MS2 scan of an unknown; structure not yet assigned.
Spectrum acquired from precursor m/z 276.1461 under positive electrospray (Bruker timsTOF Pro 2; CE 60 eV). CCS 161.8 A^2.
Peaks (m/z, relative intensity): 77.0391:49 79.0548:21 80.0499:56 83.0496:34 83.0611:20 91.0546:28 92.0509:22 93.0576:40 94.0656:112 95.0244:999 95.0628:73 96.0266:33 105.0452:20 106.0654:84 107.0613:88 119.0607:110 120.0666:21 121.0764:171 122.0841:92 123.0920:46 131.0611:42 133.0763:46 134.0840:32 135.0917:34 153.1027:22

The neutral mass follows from [M+H]+ as 276.1461 - 1.0073 = 275.1388 Da.
Even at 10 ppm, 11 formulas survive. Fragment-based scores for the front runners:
C10H18FN5O3 -2.0 ppm, 80%
C13H17N5O2 +2.2 ppm, 89%
C11H22N3O3P -3.8 ppm, 83%
C8H18ClN9 +5.3 ppm, 77%
Fragments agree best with C13H17N5O2, which has 8 rings plus double bonds and a +2.2 ppm error.
What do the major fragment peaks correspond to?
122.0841 C7H10N2+, loss of C6H8N3O2
121.0764 C7H9N2+, loss of C6H9N3O2
119.0607 C7H7N2+, loss of C6H11N3O2
95.0244 C4H3N2O+, loss of C9H15N3O
94.0656 C6H8N+, loss of C7H10N4O2
Verdict: Cn1nccc1C1OCCC1CNC(=O)c1cc[nH]n1 (formula C13H17N5O2).
